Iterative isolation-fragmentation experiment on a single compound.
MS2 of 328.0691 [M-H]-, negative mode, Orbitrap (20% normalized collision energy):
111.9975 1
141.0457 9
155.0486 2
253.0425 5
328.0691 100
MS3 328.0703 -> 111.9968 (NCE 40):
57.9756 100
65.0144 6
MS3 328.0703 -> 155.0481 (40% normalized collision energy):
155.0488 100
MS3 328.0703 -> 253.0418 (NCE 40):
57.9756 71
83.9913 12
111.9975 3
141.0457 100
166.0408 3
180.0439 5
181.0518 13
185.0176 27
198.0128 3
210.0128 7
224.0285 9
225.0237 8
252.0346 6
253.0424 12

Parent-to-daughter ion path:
C15H14N5S2- -(C3H7S)-> C12H7N5S-
Q: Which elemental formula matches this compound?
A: C15H15N5S2
Q: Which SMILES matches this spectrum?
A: c1(-c2cc3ccccc3[nH]2)nn2c(CSCCC)nnc2s1
